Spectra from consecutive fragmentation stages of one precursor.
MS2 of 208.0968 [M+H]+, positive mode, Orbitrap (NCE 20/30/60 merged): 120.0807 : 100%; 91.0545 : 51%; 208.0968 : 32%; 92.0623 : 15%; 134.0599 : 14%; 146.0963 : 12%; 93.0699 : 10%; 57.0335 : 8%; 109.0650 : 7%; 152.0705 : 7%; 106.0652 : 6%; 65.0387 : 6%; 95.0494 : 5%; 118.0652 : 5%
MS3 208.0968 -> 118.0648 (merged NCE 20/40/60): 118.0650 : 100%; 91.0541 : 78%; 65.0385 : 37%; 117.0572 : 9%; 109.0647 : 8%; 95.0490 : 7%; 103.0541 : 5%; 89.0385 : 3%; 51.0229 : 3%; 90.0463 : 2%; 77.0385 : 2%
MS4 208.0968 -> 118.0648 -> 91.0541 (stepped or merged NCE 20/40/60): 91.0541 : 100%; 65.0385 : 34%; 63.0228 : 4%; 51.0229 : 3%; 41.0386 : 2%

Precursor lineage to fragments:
C11H14NO3+ -(C3H6O3)-> C8H8N+ -(CHN)-> C7H7+
Q: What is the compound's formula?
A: C11H13NO3
Q: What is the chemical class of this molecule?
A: Benzenoids > Benzene and substituted derivatives > Toluenes
Q: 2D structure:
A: Cc1cccc(N2CC(CO)OC2=O)c1
Q: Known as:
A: Toloxatone
